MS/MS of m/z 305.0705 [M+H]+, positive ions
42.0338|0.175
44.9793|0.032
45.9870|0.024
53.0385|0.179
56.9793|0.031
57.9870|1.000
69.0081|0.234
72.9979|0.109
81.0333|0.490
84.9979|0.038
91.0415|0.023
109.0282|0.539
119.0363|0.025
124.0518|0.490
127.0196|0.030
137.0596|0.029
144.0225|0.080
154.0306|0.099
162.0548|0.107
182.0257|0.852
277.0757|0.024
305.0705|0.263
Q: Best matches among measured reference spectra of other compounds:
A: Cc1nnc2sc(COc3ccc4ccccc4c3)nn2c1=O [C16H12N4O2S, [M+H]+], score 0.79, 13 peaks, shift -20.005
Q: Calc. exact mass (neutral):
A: 304.0630
Q: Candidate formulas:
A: C13H12N4O3S (+0.7 ppm), C11H14F2N4S2 (+1.4 ppm), C11H19Cl2FO4 (-4.0 ppm), C10H10F2N4O5 (+4.3 ppm), C11H17N2O4PS (-4.7 ppm); 34 CHNOPSFCl formulas within 5 ppm
Q: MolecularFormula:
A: C13H12N4O3S
Q: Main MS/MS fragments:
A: 182.0257 C6H6N4OS+; 154.0306 C5H6N4S+; 124.0518 C7H8O2+; 109.0282 C6H5O2+; 81.0333 C5H5O+
Q: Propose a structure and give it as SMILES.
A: COc1ccc(OCc2nn3c(=O)c(C)nnc3s2)cc1
Q: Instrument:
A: Orbitrap ID-X, MSn scans merged into one pseudo-MS2
Q: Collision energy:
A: stepped or merged NCE 20/30/40/60
